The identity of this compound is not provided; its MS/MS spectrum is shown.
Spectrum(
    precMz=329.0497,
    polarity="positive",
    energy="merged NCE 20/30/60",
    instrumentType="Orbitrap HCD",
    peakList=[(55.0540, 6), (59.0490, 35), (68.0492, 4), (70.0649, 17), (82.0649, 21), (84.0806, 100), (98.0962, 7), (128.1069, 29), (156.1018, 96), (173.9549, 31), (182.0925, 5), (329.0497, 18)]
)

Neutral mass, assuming [M+H]+: 329.0497 - 1.0073 = 328.0424 Da.
Elemental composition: C13H17BrN2O3, +0.5 ppm, RDBE 6.
Fragment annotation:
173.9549 C5H5BrNO+, loss of C8H13NO2
156.1018 C8H14NO2+, loss of C5H4BrNO
128.1069 C7H14NO+, loss of C6H4BrNO2
84.0806 C5H10N+, loss of C8H8BrNO3
82.0649 C5H8N+, loss of C8H10BrNO3
70.0649 C4H8N+, loss of C9H10BrNO3; pyrrolinium (proline/pyrrolidine immonium)
59.0490 C3H7O+, loss of C10H11BrN2O2
The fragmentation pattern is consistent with CCOCC(=O)N1CCC(Oc2ncccc2Br)C1, formula C13H17BrN2O3.
